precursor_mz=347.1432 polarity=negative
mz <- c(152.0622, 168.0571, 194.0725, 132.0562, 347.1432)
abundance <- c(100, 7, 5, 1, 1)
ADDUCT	[M-H]-
CANDIDATE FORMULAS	C16H18F2N6O (-1.5 ppm), C20H25ClO3 (+3.6 ppm), C10H23ClF2N6O3 (+4.7 ppm); 35 CHNOPSFCl formulas within 5 ppm
FORMULA	C16H18F2N6O
FRAGMENTS	152.0622 C7H7FN3-
SMILES	Cc1nc(N2CCN(c3ncnc(C4CC4)c3F)CC2)[nH]c(=O)c1F
NAME	2-[4-(6-cyclopropyl-5-fluoropyrimidin-4-yl)piperazin-1-yl]-5-fluoro-6-methyl-3,4-dihydropyrimidin-4-one
INSTRUMENT	Orbitrap ID-X
COLLISION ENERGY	45% (normalized)
